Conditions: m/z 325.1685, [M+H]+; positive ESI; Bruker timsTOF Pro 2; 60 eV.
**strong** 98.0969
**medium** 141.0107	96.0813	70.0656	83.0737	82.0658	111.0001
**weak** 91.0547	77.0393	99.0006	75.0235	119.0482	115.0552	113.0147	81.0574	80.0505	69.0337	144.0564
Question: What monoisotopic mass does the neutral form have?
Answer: 324.1605
Question: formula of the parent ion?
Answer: C17H26ClN2O2+
Question: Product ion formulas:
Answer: 141.0107 C7H6ClO+, 98.0969 C6H12N+, 96.0813 C6H10N+, 83.0737 C5H9N+, 70.0656 C4H8N+
Question: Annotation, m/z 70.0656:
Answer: C4H8N+
Question: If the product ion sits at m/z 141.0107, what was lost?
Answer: C10H20N2O
Question: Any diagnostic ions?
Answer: 77.0393 = phenyl
Question: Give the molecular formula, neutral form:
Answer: C17H25ClN2O2
Question: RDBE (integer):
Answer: 6
Question: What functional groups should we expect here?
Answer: amide; tertiary amine; benzene ring; piperidine; aryl chloride
Question: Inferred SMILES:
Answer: CN1CCC(N(C)C(=O)CCCOc2ccccc2Cl)CC1
Question: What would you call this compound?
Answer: 4-(2-chlorophenoxy)-N-methyl-N-(1-methylpiperidin-4-yl)butanamide
